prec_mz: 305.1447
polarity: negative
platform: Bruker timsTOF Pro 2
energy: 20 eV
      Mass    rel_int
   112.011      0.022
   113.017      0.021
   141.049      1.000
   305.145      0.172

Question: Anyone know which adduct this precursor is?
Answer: [M-H]-
Question: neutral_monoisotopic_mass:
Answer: 306.1514
Question: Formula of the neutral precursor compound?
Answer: C15H22N4OS
Question: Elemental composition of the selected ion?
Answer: C15H21N4OS-
Question: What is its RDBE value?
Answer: 7
Question: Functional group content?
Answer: nitrile, urea, thiazole
Question: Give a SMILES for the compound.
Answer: CCc1nc(NC(=O)NCC2CCC(C#N)CC2)sc1C
